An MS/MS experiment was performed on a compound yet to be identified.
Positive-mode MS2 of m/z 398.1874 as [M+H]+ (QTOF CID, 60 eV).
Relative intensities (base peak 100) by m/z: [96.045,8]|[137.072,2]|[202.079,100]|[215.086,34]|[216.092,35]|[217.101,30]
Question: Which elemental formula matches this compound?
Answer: C25H23N3O2
Question: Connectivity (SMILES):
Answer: Cc1nc(C)c(CC(=O)NC(c2ccccc2)c2cccc3ccccc23)c(=O)[nH]1
